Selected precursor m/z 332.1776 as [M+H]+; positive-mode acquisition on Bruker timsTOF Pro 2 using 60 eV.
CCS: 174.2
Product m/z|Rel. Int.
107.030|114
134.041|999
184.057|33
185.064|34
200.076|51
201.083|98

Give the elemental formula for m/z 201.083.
C12H10FN2+
Composition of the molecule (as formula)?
C18H22FN3O2
Which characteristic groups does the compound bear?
amide; methoxy; tertiary amine; nitrile; benzene ring; pyrrolidine; aryl fluoride
2D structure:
COC1CC(C(=O)N2CCCC2)N(Cc2ccc(F)cc2C#N)C1
